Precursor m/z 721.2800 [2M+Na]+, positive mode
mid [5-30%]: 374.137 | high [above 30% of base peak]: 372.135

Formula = C17H23N3O3S
Instrument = Bruker timsTOF Pro 2
Collision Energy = 40 eV
Ccs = 261.1
